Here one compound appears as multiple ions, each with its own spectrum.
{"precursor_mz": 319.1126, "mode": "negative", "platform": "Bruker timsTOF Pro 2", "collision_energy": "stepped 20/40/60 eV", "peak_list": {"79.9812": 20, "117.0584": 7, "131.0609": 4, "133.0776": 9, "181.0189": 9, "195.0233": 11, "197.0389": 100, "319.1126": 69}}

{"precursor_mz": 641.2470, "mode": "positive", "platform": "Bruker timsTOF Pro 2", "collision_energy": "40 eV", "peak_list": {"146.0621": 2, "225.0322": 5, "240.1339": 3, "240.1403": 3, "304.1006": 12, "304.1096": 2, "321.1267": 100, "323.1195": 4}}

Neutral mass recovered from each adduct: 320.1199 from 319.1126 as [M-H]-; 320.1199 from 641.2470 as [2M+H]+.
Question: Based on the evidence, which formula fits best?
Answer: C16H20N2O3S
Question: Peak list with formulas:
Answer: from the [2M+H]+ precursor, 321.1267 C16H21N2O3S+, 304.1006 C16H18NO3S+, 225.0322 C9H9N2O3S+
Question: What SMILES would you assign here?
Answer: NS(=O)(=O)c1ccc2c(c1)N(C(=O)CC1=CCCCC1)CC2
Question: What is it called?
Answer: 1-[2-(cyclohex-1-en-1-yl)acetyl]-2,3-dihydro-1H-indole-6-sulfonamide
